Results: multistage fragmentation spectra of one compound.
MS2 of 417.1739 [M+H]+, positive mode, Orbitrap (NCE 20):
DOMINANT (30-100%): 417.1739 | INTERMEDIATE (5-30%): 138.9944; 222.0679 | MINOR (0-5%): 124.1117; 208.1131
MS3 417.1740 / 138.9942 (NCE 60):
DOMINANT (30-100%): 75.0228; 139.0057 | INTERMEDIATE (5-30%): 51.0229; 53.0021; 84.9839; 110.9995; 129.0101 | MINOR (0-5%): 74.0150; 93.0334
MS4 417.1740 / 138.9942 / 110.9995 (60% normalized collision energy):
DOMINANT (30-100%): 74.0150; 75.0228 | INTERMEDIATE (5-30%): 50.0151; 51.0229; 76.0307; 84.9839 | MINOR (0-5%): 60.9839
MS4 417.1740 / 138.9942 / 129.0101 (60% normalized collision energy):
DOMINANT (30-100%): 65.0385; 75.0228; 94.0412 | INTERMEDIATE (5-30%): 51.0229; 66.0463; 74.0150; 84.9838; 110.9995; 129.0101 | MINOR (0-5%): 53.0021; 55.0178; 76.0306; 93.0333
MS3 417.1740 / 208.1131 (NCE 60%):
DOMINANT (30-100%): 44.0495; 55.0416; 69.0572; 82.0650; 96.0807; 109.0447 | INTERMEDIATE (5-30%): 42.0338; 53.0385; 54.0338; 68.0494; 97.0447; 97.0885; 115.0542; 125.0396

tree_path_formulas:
C23H27ClFN2O2+, minus C11H12ClNO gives C12H15FNO+
1. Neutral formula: C23H26ClFN2O2
2. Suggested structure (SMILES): O=C(c1ccc(Cl)cc1)N1CCC(N2CCC(Oc3ccccc3F)CC2)CC1
